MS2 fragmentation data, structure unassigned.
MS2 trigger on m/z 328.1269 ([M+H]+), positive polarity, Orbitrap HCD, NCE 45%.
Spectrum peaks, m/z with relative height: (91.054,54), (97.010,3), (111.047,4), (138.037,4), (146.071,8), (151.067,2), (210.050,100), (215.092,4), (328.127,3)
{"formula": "C18H18FN3S", "smiles": "n1nc(C)n(-c2ccc(F)cc2)c1SCCCc1ccccc1", "name": "4-(4-fluorophenyl)-5-methyl-4H-1,2,4-triazol-3-yl 3-phenylpropyl sulfide"}
